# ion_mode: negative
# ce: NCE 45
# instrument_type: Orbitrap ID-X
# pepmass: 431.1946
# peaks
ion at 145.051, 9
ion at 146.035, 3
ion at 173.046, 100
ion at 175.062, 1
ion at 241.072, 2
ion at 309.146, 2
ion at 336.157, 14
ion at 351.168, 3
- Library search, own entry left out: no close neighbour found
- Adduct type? [M-H]-
- Theoretical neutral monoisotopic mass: 432.2022
- State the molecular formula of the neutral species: C22H24N8O2
- Annotation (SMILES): O=C(CCc1nnc2ccc(NCc3ccco3)nn12)N1CCN(c2ccccn2)CC1
